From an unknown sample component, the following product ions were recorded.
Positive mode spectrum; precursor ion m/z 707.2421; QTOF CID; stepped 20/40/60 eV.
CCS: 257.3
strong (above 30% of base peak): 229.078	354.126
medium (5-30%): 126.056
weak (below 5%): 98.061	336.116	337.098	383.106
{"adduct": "[2M+H]+", "formula": "C19H16FN3O3", "smiles": "O=C1CC(C(=O)Nc2ccc3nc(-c4ccc(F)cc4)oc3c2)CCN1"}
